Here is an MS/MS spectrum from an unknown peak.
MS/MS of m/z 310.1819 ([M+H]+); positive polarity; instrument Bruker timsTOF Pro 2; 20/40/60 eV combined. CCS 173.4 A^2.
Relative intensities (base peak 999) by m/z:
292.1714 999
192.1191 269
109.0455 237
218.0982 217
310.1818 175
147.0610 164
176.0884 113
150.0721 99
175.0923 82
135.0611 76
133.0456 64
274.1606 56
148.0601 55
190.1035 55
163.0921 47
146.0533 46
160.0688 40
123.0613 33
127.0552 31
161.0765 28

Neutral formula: C17H24FNO3. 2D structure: CC(C)C(O)C(=O)N1CCC(O)(Cc2ccccc2F)CC1.
